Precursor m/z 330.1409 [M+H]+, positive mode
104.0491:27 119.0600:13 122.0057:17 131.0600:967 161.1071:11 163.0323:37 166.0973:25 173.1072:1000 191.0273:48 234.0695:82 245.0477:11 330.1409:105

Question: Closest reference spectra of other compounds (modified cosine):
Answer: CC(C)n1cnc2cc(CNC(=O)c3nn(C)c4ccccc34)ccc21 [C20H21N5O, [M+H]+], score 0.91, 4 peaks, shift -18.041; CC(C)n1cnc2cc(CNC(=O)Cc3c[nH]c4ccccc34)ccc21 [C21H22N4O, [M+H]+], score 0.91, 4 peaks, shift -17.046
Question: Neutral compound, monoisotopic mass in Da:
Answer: 329.1340
Question: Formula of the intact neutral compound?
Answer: C18H17F2N3O
Question: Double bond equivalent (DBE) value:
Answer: 11
Question: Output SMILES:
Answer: CC(C)n1nc(CNC(=O)c2ccc(F)c(F)c2)c2ccccc21
Question: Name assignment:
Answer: 3,4-DIFLUORO-N-{[1-(PROPAN-2-YL)-1H-INDAZOL-3-YL]METHYL}BENZAMIDE
Question: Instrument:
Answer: Orbitrap ID-X
Question: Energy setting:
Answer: NCE 15/20/30/60 merged
